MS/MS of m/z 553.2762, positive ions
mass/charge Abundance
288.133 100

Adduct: [2M+Na]+
Formula: C13H19N3O3
Fragments: 288.133 C13H19N3NaO3+
Instrument: Bruker timsTOF Pro 2
Collision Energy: 20 eV
Ccs: 227.8
